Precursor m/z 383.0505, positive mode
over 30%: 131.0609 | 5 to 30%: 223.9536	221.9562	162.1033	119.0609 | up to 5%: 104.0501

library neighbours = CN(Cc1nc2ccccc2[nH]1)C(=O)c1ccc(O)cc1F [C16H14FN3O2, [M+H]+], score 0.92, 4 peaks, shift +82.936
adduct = [M+H]+
formula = C18H15BrN4O
smiles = CN(Cc1nc2ccccc2[nH]1)C(=O)c1cc2cc(Br)ccc2[nH]1
name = N-[(1H-1,3-benzodiazol-2-yl)methyl]-5-bromo-N-methyl-1H-indole-2-carboxamide
instrument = Bruker timsTOF Pro 2
collision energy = 40 eV
ccs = 189.4
